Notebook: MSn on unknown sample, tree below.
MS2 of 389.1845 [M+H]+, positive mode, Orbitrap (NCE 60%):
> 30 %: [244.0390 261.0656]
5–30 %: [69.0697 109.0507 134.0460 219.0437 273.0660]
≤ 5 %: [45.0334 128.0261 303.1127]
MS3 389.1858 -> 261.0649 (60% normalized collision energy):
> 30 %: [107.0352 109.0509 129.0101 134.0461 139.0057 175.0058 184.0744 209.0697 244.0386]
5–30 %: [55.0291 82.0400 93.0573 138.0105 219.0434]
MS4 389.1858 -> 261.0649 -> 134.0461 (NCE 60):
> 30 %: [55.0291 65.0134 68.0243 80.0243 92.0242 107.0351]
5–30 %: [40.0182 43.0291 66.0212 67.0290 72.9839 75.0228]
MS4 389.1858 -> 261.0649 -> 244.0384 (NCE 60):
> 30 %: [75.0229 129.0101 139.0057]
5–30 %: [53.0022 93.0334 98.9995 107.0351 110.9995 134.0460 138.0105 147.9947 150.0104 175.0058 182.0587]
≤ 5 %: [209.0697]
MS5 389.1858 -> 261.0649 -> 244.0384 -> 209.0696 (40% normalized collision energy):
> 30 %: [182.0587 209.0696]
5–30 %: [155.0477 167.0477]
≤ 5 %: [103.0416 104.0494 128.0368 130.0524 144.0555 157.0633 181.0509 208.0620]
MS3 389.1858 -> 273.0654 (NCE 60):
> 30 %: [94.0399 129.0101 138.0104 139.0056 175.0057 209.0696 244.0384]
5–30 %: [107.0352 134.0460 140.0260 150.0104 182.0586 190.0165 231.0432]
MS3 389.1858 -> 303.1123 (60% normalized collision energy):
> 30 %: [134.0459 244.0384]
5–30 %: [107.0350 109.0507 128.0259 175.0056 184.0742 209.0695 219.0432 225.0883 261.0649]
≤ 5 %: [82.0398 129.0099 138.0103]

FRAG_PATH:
C19H26ClN6O+ -(C8H16O)-> C11H10ClN6+ -(H3N)-> C11H7ClN5+ -(Cl)-> C11H7N5+
C19H26ClN6O+ -(C7H16O)-> C12H10ClN6+
C19H26ClN6O+ -(C5H10O)-> C14H16ClN6+
Q: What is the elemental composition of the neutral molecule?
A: C19H25ClN6O
Q: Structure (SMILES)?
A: CC(C)C(CO)Nc1nc(Nc2cccc(Cl)c2)c2ncn(C(C)C)c2n1
Q: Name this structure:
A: purvalanol A
